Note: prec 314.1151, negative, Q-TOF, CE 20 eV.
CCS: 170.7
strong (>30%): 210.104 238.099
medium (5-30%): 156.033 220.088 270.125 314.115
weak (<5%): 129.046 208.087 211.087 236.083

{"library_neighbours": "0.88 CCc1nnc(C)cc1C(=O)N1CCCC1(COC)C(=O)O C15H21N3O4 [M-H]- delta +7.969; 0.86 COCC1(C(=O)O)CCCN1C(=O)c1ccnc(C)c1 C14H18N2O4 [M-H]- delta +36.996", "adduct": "[M-H]-", "formula": "C16H17N3O4", "fragments": "270.125 C15H16N3O2-, 238.099 C14H12N3O-, 220.088 C14H10N3-, 210.104 C13H12N3-, 156.033 C9H4N2O-", "smiles": "COCC1(C(=O)O)CCCN1C(=O)c1cccc2nccnc12"}
